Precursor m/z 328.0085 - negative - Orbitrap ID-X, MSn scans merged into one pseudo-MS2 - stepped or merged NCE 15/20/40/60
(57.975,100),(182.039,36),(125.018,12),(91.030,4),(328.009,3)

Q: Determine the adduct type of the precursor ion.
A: [M-H]-
Q: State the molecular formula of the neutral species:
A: C13H13Cl2N3OS
Q: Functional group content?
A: amide, benzene ring, aryl chloride
Q: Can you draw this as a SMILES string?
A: CNC(=O)C1=C(C)NC(=S)NC1c1ccc(Cl)cc1Cl
